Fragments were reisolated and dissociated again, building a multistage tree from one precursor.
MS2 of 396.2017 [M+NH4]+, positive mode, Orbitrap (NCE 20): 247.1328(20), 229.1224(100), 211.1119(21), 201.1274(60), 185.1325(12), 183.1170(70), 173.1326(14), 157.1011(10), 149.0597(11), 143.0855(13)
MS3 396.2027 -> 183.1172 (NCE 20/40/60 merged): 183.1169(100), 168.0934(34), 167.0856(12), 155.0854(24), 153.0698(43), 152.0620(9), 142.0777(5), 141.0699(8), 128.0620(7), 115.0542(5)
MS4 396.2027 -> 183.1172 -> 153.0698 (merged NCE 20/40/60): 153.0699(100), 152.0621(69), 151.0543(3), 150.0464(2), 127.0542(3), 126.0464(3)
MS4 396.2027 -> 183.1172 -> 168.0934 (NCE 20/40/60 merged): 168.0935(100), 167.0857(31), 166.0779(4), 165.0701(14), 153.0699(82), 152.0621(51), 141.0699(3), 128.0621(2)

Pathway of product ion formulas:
C20H30NO7+ -(C6H15NO7)-> C14H15+ -(C2H6)-> C12H9+
C20H30NO7+ -(C6H15NO7)-> C14H15+ -(CH3)-> C13H12+
{"formula": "C20H26O7", "smiles": "C(O)C1=CC2OC(=O)C(=C)C2C(OC(=O)C(=C)C(O)CO)CC(C)=CCC1", "name": "cnicin"}
